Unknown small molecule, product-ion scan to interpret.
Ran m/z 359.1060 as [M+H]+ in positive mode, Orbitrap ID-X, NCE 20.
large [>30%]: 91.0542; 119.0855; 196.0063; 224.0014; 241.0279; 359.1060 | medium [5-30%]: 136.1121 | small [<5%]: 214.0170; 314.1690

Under [M+H]+, neutral M equals 359.1060 - 1.0073 = 358.0987 Da.
Formula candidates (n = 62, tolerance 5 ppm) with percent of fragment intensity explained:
C18H18N2O4S 0.0 ppm, 100%
C16H20F2N2OS2 +0.6 ppm, 100%
C13H21F3N2O2S2 -2.6 ppm, 100%
C15H19FN2O5S -3.2 ppm, 100%
Fragment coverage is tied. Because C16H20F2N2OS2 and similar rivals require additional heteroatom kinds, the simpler C18H18N2O4S is chosen (0.0 ppm; RDBE 11).
Can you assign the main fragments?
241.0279 C9H9N2O4S+, loss of C9H10
224.0014 C9H6NO4S+, loss of C9H13N
196.0063 C8H6NO3S+, loss of C10H13NO
136.1121 C9H14N+, loss of C9H5NO4S
119.0855 C9H11+, loss of C9H8N2O4S
91.0542 C7H7+, loss of C11H12N2O4S; benzyl/tropylium
Formula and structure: C18H18N2O4S; c1ccccc1CC(C)NC(=O)CN1C(=O)c2ccccc2S1(=O)=O
